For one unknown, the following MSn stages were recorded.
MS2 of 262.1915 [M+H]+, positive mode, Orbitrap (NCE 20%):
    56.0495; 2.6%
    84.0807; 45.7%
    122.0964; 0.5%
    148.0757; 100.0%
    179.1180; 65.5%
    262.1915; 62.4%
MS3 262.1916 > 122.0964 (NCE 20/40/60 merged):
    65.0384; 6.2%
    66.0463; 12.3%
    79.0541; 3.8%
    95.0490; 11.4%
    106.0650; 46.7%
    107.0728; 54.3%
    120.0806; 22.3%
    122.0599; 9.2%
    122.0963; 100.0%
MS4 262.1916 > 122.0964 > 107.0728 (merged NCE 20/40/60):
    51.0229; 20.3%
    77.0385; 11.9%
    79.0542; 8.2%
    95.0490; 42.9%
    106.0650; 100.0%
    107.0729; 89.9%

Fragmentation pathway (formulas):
C15H24N3O+ -(C7H12N2O)-> C8H12N+ -(CH3)-> C7H9N+
{"formula": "C15H23N3O", "smiles": "CN(C)c1cccc(C(=O)N(C)C2CCNCC2)c1"}
